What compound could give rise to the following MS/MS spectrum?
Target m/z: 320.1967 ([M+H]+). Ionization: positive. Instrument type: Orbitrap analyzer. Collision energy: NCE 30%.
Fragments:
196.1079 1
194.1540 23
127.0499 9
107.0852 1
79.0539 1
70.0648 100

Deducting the [M+H]+ adduct from the precursor gives 320.1967 - 1.0073 = 319.1894 Da.
5 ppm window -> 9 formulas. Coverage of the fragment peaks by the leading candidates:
C17H25N3O3 -0.5 ppm, 100%
C12H26ClN7O +2.2 ppm, 100%
C11H26N7O2P +2.7 ppm, 100%
C14H26FN3O4 -4.1 ppm, 99%
C10H22FN9O2 +4.3 ppm, 100%
Fragment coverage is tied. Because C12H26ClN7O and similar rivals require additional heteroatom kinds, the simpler C17H25N3O3 is chosen (-0.5 ppm; RDBE 7).
Assigned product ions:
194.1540 C12H20NO+, loss of C5H6N2O2
127.0499 C5H7N2O2+, loss of C12H19NO
70.0648 C4H8N+, loss of C13H18N2O3; pyrrolinium (proline/pyrrolidine immonium)
Which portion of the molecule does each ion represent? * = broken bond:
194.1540 *C1CCN(C(=O)CCC2CCCC2)C1
127.0499 *Oc1nccnc1OC
70.0648 *C1CCN(*)C1
Pretty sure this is COc1nccnc1OC1CCN(C(=O)CCC2CCCC2)C1 - formula checks out as C17H25N3O3.
